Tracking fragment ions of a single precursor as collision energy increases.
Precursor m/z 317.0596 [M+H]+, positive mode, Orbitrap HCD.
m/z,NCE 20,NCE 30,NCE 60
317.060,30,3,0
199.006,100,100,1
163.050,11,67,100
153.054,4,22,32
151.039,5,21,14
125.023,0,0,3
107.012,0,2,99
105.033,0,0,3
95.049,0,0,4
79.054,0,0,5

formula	C15H12N2O4S
smiles	n1cn(S(=O)(=O)c2ccc3c(c2)OCCO3)c2ccccc12
name	1-(2,3-dihydro-1,4-benzodioxin-6-ylsulfonyl)-1H-benzimidazole
